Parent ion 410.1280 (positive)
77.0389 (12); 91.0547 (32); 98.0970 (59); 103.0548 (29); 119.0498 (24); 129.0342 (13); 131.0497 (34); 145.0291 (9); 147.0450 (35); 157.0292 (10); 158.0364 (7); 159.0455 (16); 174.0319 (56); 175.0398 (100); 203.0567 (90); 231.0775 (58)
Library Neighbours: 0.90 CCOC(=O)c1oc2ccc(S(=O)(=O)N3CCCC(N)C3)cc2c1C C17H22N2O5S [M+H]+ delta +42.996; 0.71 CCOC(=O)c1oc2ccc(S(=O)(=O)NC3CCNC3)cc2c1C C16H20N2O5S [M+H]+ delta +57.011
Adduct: [M+H]+
Candidate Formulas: C19H23NO7S (+2.9 ppm), C15H14F3N9O2 (-3.7 ppm), C15H31Cl2FNO2PS (+8.1 ppm); 178 CHNOPSFCl formulas within 10 ppm
Formula: C19H23NO7S
Fragments: 175.0398 C10H7O3+; 147.0450 C9H7O2+; 98.0970 C6H12N+
Groups: carboxylic acid, ester, sulfonamide, benzene ring, furan
Smiles: CCOC(=O)c1oc2ccc(S(=O)(=O)N3CCCCCC3C(=O)O)cc2c1C
Name: 1-{[2-(ethoxycarbonyl)-3-methyl-1-benzofuran-5-yl]sulfonyl}azepane-2-carboxylic acid
Instrument: Bruker timsTOF Pro 2
Collision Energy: 60 eV
Ccs: 197.3
